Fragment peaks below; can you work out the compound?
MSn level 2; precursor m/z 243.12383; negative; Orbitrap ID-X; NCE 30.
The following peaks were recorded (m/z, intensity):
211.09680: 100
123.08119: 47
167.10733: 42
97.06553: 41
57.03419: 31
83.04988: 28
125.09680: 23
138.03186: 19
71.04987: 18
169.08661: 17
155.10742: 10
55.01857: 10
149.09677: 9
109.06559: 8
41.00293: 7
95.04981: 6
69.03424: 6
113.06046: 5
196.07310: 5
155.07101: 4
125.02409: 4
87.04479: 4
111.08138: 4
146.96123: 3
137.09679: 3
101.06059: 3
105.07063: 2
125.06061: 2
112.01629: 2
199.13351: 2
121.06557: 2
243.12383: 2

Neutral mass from [M-H]-: 243.12383 + 1.0073 = 244.1311 Da.
Within 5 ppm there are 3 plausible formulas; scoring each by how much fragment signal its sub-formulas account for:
C8H16F4N4 0.0 ppm, 0%
C12H20O5 +0.1 ppm, 99%
C13H24S2 -3.4 ppm, 1%
Checked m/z 211.09680 again - fits C11H15O4- under C12H20O5, nothing fits under C13H24S2.
Of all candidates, C12H20O5 explains the product ions best (+0.1 ppm, RDBE 3).
Top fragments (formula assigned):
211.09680 C11H15O4-, loss of methanol (CH4O)
167.10733 C10H15O2-, loss of C2H4O3
123.08119 C8H11O-, loss of C4H8O4
97.06553 C6H9O-, loss of C6H10O4
57.03419 C3H5O-, loss of C9H14O4
Annotated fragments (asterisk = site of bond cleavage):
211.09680 *C(=O)C(CCCCC(C)O)C(=C)C(=O)O
57.03419 *CC(C)O
The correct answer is 8-hydroxy-3-methoxycarbonyl-2-methylidenenonanoic acid, C12H20O5, SMILES C=C(C(=O)O)C(CCCCC(C)O)C(=O)OC.
